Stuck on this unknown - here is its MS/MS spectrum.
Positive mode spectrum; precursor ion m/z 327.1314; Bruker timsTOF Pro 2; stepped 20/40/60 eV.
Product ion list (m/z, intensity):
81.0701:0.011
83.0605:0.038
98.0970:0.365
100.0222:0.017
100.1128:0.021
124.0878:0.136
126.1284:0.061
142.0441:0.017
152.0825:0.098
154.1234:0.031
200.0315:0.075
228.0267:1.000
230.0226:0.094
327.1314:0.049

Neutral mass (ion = [M+H]+): 327.1314 - 1.0073 = 326.1241 Da.
Q: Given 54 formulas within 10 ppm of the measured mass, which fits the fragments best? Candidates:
C14H22N4OS2 +1.9 ppm, 95%
C13H24ClFN2O2S +3.1 ppm, 95%
C11H20F2N4O3S +5.2 ppm, 95%
C16H23ClN2OS +6.6 ppm, 95%
C15H23N2O2PS +7.2 ppm, 95%
On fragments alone C14H22N4OS2 and C11H20F2N4O3S are a draw. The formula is C14H22N4OS2 (+1.9 ppm, RDBE 6).
Explained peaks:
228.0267 C8H10N3OS2+, loss of C6H13N
200.0315 C7H10N3S2+, loss of C7H13NO
154.1234 C9H16NO+, loss of C5H7N3S2
126.1284 C8H16N+, loss of C6H7N3OS2
98.0970 C6H12N+, loss of C8H11N3OS2
Which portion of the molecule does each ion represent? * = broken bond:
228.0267 *C(=O)C(C)Sc1nnc(NC2CC2)s1
200.0315 *C(C)Sc1nnc(NC2CC2)s1
154.1234 *C(C)C(=O)N1CCCCCC1
98.0970 *N1CCCCCC1
Verdict: CC(Sc1nnc(NC2CC2)s1)C(=O)N1CCCCCC1 (formula C14H22N4OS2).
